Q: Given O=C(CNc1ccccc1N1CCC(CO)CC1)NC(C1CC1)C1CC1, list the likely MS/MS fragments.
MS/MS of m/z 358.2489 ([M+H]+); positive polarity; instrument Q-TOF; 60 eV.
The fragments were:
67.055|0.22 / 77.039|0.69 / 79.055|0.32 / 80.063|0.20 / 91.055|0.51 / 93.071|0.91 / 95.086|1.00 / 119.061|0.78 / 121.076|0.21 / 122.084|0.21
132.069|0.24 / 133.077|0.76 / 145.078|0.51 / 147.093|0.19 / 159.092|0.24 / 160.100|0.18 / 171.093|0.18 / 173.109|0.68 / 203.119|0.70 / 219.150|0.18
Ion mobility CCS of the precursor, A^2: 189.8
